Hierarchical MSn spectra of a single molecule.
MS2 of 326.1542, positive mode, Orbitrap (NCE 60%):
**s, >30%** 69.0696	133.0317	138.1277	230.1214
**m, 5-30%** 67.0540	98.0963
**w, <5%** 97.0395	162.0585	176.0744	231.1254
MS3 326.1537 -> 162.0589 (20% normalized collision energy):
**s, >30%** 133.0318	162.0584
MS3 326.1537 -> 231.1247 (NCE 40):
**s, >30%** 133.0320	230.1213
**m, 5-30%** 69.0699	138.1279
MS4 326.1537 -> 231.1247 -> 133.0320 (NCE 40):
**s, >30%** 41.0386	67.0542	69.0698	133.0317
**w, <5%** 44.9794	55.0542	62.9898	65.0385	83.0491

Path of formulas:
C15H24N3O3S+ -(C9H12N2O)-> C6H12NO2S+
adduct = [M+H]+
formula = C15H23N3O3S
smiles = O=S1(=O)CCC(CN2CCC(COc3ncccn3)CC2)C1
